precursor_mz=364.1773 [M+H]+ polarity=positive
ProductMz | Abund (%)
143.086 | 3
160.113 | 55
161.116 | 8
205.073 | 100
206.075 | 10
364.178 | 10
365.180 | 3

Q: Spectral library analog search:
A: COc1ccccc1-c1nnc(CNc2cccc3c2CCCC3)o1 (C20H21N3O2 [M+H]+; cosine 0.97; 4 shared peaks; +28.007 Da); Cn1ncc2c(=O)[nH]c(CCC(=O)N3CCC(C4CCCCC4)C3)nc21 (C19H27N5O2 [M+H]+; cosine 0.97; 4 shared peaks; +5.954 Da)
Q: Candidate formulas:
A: C17H30FNO2S2 (-0.5 ppm), C11H23FN9O2P (+1.1 ppm), C20H21N5O2 (+1.4 ppm), C15H21F4N5O (+5.0 ppm); 58 CHNOPSFCl formulas within 10 ppm
Q: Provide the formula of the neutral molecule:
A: C20H21N5O2
Q: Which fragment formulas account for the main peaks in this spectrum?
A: 205.073 C9H9N4O2+, 160.113 C11H14N+
Q: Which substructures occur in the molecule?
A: amide; benzene ring; piperidine; pyrrolidine; pyrazole; pyrimidine
Q: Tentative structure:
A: c1cccc(C23CC2CN(C(=O)CCc2nc4c(cnn4C)c(=O)[nH]2)C3)c1
Q: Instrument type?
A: Bruker timsTOF Pro 2
Q: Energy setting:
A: 20 eV
Q: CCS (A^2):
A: 193.6
